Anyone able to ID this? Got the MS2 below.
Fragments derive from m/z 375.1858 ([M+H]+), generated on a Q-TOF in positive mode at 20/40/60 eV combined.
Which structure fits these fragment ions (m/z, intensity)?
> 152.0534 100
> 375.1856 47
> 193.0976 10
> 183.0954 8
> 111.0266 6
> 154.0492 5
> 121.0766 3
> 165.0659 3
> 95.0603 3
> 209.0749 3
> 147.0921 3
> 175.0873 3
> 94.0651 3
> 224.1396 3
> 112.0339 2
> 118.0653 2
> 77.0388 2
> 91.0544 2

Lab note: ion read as [M+H]+, so M = 375.1858 - 1.0073 = 374.1785 Da.
78 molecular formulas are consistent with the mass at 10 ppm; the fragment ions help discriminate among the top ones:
C16H27FN4O3S -0.7 ppm, 100%
C19H26N4O2S +2.3 ppm, 100%
C11H22N10O5 +2.8 ppm, 95%
C14H27ClN8S +4.6 ppm, 97%
Rather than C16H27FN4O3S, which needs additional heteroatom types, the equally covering C19H26N4O2S is selected (+2.3 ppm, RDBE 9).
Fragment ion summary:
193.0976 C10H13N2O2+, loss of C9H14N2S
183.0954 C9H15N2S+, loss of C10H12N2O2
152.0534 C8H10NS+, loss of C11H17N3O2
121.0766 C7H9N2+, loss of C12H18N2O2S
Suggested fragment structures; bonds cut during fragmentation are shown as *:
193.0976 *C(=O)C1CCCOC1c1ccnn1C
183.0954 *N(C)Cc1nc2c(s1)CCCC2
152.0534 *Cc1nc2c(s1)CCCC2
Candidate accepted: CN(Cc1nc2c(s1)CCCC2)C(=O)C1CCCOC1c1ccnn1C, C19H26N4O2S.
The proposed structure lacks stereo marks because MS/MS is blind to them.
